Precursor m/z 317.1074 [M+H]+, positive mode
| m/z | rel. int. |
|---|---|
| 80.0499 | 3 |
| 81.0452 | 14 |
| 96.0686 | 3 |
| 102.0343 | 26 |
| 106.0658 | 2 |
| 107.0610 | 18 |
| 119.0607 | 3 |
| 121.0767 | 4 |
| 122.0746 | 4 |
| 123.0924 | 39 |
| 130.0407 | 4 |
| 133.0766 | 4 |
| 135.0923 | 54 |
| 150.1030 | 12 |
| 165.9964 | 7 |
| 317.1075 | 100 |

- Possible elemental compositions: C15H16N4O2S (+2.3 ppm), C14H18ClF5 (-5.0 ppm), C17H17ClN2O2 (+7.2 ppm), C12H20N4O2S2 (-8.4 ppm), C11H18F2O8 (+10.0 ppm); 62 CHNOPSFCl formulas within 10 ppm
- Which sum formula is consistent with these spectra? C15H16N4O2S
- Proposed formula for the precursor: C15H17N4O2S+
- SMILES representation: N#Cc1cccc(S(=O)(=O)NCc2cnn3c2CCCC3)c1
- Library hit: 3-cyano-N-({4H,5H,6H,7H-pyrazolo[1,5-a]pyridin-3-yl}methyl)benzene-1-sulfonamide
- MS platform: Bruker timsTOF Pro 2
- Which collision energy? stepped 20/40/60 eV
- CCS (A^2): 167.6
